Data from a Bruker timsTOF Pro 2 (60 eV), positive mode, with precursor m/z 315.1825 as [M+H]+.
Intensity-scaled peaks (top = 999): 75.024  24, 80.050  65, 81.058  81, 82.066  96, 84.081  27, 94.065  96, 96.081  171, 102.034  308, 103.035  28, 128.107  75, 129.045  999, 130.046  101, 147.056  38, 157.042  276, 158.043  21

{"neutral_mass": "314.1743", "formula": "C17H22N4O2", "rdbe": "9", "groups": "amide; methoxy; tertiary amine; benzene ring; pyrrolidine", "name": "N-{[(2S,4S)-4-methoxy-1-methylpyrrolidin-2-yl]methyl}-N-methylquinoxaline-5-carboxamide", "smiles": "COC1CC(CN(C)C(=O)c2cccc3nccnc23)N(C)C1"}
